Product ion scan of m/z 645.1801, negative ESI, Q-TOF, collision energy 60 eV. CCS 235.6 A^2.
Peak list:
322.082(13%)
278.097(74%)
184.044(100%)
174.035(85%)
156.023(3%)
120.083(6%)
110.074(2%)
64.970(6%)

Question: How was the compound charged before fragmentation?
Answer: [2M-H]-
Question: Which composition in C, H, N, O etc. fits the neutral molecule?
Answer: C14H17N3O4S
Question: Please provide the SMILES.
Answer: Cc1cc(C(=O)O)cc(S(=O)(=O)NCc2cnn(C)c2)c1C
